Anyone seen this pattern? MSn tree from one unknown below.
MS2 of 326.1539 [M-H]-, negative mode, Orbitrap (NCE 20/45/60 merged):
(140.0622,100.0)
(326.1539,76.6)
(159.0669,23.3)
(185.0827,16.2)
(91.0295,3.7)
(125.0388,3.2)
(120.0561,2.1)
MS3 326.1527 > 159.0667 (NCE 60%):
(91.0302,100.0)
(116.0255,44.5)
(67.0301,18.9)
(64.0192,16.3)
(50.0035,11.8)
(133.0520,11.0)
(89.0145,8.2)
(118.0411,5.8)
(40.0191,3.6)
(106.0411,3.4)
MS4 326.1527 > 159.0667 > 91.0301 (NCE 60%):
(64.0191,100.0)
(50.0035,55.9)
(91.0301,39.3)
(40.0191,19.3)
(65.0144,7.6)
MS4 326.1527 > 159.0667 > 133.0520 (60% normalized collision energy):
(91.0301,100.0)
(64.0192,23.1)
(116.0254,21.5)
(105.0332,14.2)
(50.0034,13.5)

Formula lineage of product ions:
C16H17FN7- -(C8H10FN3)-> C8H7N4- -(C3H4N2)-> C5H3N2-
C16H17FN7- -(C8H10FN3)-> C8H7N4- -(C2H2)-> C6H5N4-
1. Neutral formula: C16H18FN7
2. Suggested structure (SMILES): CCc1ncnc(N2CCN(c3ncnc4cc[nH]c34)CC2)c1F
